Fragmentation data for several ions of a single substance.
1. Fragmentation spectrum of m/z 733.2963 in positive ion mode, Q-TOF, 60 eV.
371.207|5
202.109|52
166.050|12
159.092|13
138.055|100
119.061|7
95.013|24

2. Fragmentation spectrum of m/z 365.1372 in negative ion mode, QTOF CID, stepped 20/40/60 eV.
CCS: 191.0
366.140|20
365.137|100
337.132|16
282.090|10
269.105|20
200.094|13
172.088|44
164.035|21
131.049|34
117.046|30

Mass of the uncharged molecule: 366.1445 from 733.2963 as [2M+H]+, 366.1445 from 365.1372 as [M-H]-.
What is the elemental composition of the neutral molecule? C18H18N6O3
MS2 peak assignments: from the [M-H]- precursor, 200.094 C10H10N5-; 164.035 C8H6NO3-; 131.049 C9H7O-
Give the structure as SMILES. CC(NC(=O)c1ccco1)C(=O)Nc1cccc(-c2nnnn2C2CC2)c1
So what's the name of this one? N-[3-(1-cyclopropyl-1H-1,2,3,4-tetrazol-5-yl)phenyl]-2-[(furan-2-yl)formamido]propanamide
